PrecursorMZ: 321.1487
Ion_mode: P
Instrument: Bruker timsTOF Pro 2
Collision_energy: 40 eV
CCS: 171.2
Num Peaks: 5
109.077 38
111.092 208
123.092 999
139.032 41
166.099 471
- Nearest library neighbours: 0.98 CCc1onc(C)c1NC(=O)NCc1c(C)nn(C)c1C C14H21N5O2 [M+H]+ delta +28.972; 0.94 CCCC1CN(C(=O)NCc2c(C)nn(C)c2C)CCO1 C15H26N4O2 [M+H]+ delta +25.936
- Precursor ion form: [M+H]+
- Composition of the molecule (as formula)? C16H21ClN4O
- Best-matching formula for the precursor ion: C16H22ClN4O+
- Functional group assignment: urea; benzene ring; pyrazole; aryl chloride
- Enter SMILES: N(Cc1c(C)nn(C)c1C)C(=O)NC(C)c1ccc(Cl)cc1
- What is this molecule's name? 1-[(1S)-1-(4-chlorophenyl)ethyl]-3-[(1,3,5-trimethyl-1H-pyrazol-4-yl)methyl]urea
